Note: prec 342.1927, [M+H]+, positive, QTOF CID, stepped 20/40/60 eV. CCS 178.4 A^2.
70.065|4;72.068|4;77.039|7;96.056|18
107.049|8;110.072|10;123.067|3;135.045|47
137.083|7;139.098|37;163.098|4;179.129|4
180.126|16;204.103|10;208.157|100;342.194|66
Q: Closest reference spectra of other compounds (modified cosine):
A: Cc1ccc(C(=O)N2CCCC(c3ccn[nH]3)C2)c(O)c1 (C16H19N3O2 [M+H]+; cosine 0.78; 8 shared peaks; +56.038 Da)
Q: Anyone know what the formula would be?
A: C18H23N5O2
Q: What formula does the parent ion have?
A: C18H24N5O2+
Q: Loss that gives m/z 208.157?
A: C8H6O2
Q: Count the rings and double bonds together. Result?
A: 10
Q: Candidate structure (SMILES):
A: Cc1ccc(C(=O)N2CCC(N(C)Cc3nccc(N)n3)C2)c(O)c1
Q: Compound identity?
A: 2-(3-{[(4-aminopyrimidin-2-yl)methyl](methyl)amino}pyrrolidine-1-carbonyl)-5-methylphenol
